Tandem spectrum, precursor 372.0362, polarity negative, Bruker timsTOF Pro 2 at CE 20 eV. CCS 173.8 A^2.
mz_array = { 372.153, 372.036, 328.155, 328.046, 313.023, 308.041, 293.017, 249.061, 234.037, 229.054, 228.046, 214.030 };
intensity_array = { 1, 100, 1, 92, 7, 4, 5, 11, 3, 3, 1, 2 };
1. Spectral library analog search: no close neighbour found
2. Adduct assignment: [M-H]-
3. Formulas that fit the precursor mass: C15H13F2NO6S (+0.8 ppm), C24H8ClN3 (+7.5 ppm), C10H11ClF3N5O5 (+9.1 ppm), C10H17ClF4NO5P (-9.2 ppm); 159 CHNOPSFCl formulas within 10 ppm
4. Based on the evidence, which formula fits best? C15H13F2NO6S
5. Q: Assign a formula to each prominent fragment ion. 328.046 C14H12F2NO4S-; 313.023 C13H9F2NO4S-
6. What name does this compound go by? 5-fluoro-2-(2-fluoro-4,5-dimethoxybenzenesulfonamido)benzoic acid
7. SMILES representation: COc1cc(F)c(S(=O)(=O)Nc2ccc(F)cc2C(=O)O)cc1OC
